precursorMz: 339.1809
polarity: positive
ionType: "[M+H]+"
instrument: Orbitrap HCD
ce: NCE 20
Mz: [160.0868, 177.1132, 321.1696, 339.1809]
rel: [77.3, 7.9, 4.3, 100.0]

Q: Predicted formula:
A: C19H22N4O2
Q: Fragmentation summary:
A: 321.1696 C19H21N4O+, 177.1132 C9H13N4+, 160.0868 C9H10N3+
Q: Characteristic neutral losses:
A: H2O (water) to 321.1696
Q: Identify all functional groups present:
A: amide; benzene ring; pyridine; imidazole
Q: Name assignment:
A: 2-(4-ETHOXYPHENYL)-N-(2-{3-METHYL-3H-IMIDAZO[4,5-B]PYRIDIN-2-YL}ETHYL)ACETAMIDE
Q: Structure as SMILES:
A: CCOc1ccc(CC(=O)NCCc2nc3cccnc3n2C)cc1
